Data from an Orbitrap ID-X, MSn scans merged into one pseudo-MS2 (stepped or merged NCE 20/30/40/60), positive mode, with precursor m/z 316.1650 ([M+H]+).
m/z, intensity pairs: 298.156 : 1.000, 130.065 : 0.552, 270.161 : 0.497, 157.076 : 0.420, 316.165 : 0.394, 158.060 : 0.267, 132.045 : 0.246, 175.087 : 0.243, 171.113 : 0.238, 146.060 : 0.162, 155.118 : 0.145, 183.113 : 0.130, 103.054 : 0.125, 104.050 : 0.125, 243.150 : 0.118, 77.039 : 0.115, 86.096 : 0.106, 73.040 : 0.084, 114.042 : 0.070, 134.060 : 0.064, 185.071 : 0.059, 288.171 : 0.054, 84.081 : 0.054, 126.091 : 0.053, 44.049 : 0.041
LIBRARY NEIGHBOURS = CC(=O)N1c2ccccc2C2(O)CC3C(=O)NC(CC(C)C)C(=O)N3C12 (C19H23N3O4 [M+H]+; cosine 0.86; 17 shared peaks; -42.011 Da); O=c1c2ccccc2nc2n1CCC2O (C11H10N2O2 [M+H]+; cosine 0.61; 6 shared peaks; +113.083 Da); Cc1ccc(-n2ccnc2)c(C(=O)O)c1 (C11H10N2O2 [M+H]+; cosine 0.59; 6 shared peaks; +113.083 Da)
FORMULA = C17H21N3O3
FRAGMENTS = 298.156 C17H20N3O2+; 270.161 C16H20N3O+; 175.087 C10H11N2O+; 171.113 C8H15N2O2+; 158.060 C10H8NO+; 157.076 C10H9N2+; 132.045 C8H6NO+; 130.065 C9H8N+
NEUTRAL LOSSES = H2O (water) to 298.156
GROUPS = lactam; alcohol; aniline nitrogen; benzene ring; piperazine; pyrrolidine
SMILES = CC(C)CC1NC(=O)C2CC3(O)c4ccccc4NC3N2C1=O
